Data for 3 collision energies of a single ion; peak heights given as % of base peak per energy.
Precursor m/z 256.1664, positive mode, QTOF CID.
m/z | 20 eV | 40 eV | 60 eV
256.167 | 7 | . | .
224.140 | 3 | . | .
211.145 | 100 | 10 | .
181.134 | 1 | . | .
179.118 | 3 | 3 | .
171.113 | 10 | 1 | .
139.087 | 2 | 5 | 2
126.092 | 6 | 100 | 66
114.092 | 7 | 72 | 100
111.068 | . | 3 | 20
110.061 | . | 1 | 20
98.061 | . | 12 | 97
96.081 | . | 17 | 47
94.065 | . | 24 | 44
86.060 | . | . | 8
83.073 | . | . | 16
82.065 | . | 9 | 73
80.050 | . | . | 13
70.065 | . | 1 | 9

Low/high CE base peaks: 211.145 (C11H19N2O2+) / 114.092 (C6H12NO+).
What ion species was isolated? [M+H]+
Determine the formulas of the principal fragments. 211.145 C11H19N2O2+, 171.113 C8H15N2O2+, 126.092 C7H12NO+, 114.092 C6H12NO+, 111.068 C6H9NO+, 110.061 C6H8NO+, 98.061 C5H8NO+, 96.081 C6H10N+
Formula: C12H21N3O3
Annotated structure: COCC1(C(N)=O)CCCN1CC(=O)N1CCC1
